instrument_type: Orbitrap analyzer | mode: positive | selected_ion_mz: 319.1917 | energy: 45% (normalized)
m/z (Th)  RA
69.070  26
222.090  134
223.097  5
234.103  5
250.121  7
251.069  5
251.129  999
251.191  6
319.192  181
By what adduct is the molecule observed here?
[M+H]+
Candidate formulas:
C20H22N4 (-0.1 ppm), C16H27FO5 (+0.5 ppm), C12H26N6O2S (+2.0 ppm); 10 CHNOPSFCl formulas within 5 ppm
What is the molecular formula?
C20H22N4
Label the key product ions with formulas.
251.129 C15H15N4+, 222.090 C13H10N4+
Inferred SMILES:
CCCc1cc(NC2CCCC2)n2c(nc3ccccc32)c1C#N
